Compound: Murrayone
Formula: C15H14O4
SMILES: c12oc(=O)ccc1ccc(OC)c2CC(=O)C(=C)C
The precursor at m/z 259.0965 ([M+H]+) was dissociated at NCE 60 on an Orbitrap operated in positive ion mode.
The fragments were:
      m/z Rel. Int.
===================
 198.0673       131
 197.0595        65
 189.0545        65
 183.0438        28
 181.0644        25
 171.0437        40
 161.0595        28
 142.0774        30
 141.0696        33
 131.0488       999
 128.0617        31
 115.0540        34
 105.0696        31
 103.0539       317
  95.0488        47
  55.0540        37
